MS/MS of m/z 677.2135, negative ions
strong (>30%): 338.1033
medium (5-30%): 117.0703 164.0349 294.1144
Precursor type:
[2M-H]-
So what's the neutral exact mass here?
339.1107
What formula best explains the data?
C19H17NO5
In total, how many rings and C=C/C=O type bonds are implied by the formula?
12
Proposed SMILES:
O=C(O)C1CN(C(=O)c2cccc3c2OCO3)CC1c1ccccc1
What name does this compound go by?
(3S,4R)-1-(1,3-dioxaindane-4-carbonyl)-4-phenylpyrrolidine-3-carboxylic acid
Instrument:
Bruker timsTOF Pro 2
Energy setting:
40 eV
Collision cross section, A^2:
249.4
